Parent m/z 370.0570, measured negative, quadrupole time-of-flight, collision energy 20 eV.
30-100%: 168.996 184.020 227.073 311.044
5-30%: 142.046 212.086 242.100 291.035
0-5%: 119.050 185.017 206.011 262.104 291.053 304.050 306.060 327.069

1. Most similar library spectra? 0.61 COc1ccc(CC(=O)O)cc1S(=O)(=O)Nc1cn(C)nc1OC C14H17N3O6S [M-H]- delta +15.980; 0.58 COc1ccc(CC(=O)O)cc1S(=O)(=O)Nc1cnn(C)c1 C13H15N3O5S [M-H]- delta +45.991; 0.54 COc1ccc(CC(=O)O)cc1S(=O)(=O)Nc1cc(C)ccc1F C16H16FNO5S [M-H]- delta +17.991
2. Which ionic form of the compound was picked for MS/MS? [M-H]-
3. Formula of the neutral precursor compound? C16H15F2NO5S
4. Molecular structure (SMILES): COc1ccc(CC(=O)O)cc1S(=O)(=O)N(C)c1ccc(F)c(F)c1
5. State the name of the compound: 2-{3-[(3,4-difluorophenyl)(methyl)sulfamoyl]-4-methoxyphenyl}acetic acid
